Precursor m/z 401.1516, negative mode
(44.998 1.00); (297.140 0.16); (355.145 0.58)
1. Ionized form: [M+HCOO]-
2. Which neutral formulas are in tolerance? C12H22F6N2O3 (-0.2 ppm), C10H19F3N8O3 (+0.5 ppm), C20H21FN2O3 (-0.6 ppm), C15H21F5N2O2 (+3.0 ppm), C15H30ClFN2S2 (+3.1 ppm); 34 CHNOPSFCl formulas within 5 ppm
3. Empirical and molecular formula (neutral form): C20H21FN2O3
4. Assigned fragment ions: 355.145 C20H20FN2O3-
5. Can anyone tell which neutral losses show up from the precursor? CH2O2 (formic acid from the adduct) to 355.145
6. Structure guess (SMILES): O=C(COc1ccccc1)NCC1CC(=O)N(Cc2ccc(F)cc2)C1
7. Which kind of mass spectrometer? Orbitrap ID-X
8. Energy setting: NCE 20%
